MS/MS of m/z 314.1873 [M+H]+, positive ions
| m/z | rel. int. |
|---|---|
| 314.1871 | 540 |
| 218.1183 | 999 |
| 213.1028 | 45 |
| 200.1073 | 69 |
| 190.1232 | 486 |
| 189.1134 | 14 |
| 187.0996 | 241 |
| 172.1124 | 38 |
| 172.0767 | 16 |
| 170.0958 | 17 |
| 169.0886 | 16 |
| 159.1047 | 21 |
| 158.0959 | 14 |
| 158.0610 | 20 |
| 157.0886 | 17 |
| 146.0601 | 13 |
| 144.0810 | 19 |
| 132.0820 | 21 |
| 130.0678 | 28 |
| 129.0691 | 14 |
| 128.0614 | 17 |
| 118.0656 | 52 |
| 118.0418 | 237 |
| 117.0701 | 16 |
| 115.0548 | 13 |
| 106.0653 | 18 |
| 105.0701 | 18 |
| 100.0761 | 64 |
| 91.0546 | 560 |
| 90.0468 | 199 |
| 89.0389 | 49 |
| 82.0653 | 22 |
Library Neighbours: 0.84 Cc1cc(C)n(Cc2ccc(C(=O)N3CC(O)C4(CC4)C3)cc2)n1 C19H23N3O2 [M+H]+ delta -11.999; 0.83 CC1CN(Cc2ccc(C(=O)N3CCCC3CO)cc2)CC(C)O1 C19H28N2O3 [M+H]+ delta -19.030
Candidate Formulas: C8H24FN9OS (-2.7 ppm), C18H23N3O2 (+3.2 ppm), C11H20FN9O (+8.1 ppm), C11H28FN5S2 (+9.6 ppm), C8H27N9S2 (-9.8 ppm); 26 CHNOPSFCl formulas within 10 ppm
Formula: C18H23N3O2
Fragments: 218.1183 C13H16NO2+, 200.1073 C13H14NO+, 190.1232 C12H16NO+, 187.0996 C12H13NO+, 118.0656 C8H8N+, 100.0761 C5H10NO+, 91.0546 C7H7+, 90.0468 C7H6+
Smiles: Cc1cc(C)n(Cc2ccc(C(=O)N3CCC(CO)C3)cc2)n1
Instrument: Bruker timsTOF Pro 2
Collision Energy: stepped 20/40/60 eV
Ccs: 185.3
